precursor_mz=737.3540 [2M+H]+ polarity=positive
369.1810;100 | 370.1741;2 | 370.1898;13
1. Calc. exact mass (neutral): 368.1736
2. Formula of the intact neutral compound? C21H24N2O4
3. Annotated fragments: 369.1810 C21H25N2O4+
4. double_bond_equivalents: 11
5. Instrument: Bruker timsTOF Pro 2
6. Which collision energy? 20 eV
7. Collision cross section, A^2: 266.4
